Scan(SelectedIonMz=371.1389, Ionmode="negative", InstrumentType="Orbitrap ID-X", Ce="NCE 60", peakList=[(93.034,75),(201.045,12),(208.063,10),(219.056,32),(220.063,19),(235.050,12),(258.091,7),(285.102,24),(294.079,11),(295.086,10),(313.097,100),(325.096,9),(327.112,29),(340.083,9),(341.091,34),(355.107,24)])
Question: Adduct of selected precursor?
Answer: [M-H]-
Question: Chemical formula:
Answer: C23H20N2O3
Question: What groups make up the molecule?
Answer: methoxy; aniline nitrogen; benzene ring; pyridine
Question: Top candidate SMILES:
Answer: O(C)c1cc2c(Nc3cccc(Oc4ccccc4)c3)ccnc2cc1OC
